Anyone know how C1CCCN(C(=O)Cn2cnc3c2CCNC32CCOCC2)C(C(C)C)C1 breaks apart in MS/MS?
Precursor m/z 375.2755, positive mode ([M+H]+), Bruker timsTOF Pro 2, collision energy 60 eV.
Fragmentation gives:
81.071 ... 28 C6H9+; 98.098 ... 13 C6H12N+; 123.118 ... 14 C9H15+; 140.144 ... 100 C9H18N+; 147.093 ... 17 C9H11N2+; 148.096 ... 14; 316.240 ... 78 C19H30N3O+; 317.239 ... 32 C18H29N4O+
